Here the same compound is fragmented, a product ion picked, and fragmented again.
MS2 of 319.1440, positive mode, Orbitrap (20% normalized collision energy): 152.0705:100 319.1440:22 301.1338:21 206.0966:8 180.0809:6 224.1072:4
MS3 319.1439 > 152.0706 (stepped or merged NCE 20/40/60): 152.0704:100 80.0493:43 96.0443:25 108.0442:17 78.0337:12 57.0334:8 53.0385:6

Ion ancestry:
C20H19N2O2+ -(C12H9N)-> C8H10NO2+
{"adduct": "[M+H]+", "formula": "C20H18N2O2", "smiles": "OC(COc1ccccn1)Cn1c2ccccc2c2ccccc21"}
